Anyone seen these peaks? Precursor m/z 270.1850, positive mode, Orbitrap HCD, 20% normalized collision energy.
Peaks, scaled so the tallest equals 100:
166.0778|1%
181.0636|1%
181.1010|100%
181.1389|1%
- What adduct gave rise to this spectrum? [M+H]+
- Neutral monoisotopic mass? 269.1780
- Precursor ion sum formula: C18H24NO+
- Product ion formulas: 181.1010 C14H13+
- formula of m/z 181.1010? C14H13+
- Product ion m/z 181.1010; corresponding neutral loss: C4H11NO
- Chemical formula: C18H23NO
- How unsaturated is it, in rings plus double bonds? 8
- Predicted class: Diphenylmethanes
- Notes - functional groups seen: tertiary amine; benzene ring
- SMILES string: CN(C)CCOC(c1ccccc1)c1ccccc1C
- Which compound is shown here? Lopac-O-3752
